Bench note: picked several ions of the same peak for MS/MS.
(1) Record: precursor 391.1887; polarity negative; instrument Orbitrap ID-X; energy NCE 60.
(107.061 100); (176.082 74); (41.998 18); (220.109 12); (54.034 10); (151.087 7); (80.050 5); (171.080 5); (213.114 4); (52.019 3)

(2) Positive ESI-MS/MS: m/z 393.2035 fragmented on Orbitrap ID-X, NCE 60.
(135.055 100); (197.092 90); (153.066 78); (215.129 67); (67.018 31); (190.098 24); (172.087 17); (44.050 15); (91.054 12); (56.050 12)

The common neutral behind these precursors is 392.1960 from 391.1887 as [M-H]-, 392.1962 from 393.2035 as [M+H]+.
FORMULA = C21H24N6O2
FRAGMENTS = from the [M-H]- precursor, 220.109 C11H14N3O2-, 176.082 C9H10N3O-, 107.061 C6H7N2-, 54.034 C3H4N-, 41.998 CNO-
SMILES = CC1Cc2c(C(=O)N3CCn4c(Cc5ccccc5)nnc4C3)n[nH]c2C(C)O1
